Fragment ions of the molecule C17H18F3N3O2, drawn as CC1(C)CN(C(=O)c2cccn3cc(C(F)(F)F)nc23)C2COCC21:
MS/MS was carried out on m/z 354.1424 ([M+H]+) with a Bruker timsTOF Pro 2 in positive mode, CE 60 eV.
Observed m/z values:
mz: [231.0381,213.0273,185.0325,165.0262,140.0310,138.0153,96.0247]
y: [5,62,100,24,3,4,8]
